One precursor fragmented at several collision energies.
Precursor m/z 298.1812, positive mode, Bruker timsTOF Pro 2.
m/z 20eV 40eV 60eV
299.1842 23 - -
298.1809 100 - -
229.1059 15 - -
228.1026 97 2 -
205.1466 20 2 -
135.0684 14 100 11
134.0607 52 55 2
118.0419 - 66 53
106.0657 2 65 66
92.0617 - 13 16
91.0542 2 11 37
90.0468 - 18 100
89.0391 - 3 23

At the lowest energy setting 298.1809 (C19H24NO2+) is the base peak; at the highest, 90.0468 (C7H6+) is.
ADDUCT	[M+H]+
FRAGMENTS	228.1026 C14H14NO2+, 205.1466 C13H19NO+, 135.0684 C8H9NO+, 134.0607 C8H8NO+, 118.0419 C8H6O+, 106.0657 C7H8N+, 92.0617 C7H8+, 91.0542 C7H7+
FORMULA	C19H23NO2
SMILES	CC(C)C(C)NC(=O)c1ccc(COc2ccccc2)cc1
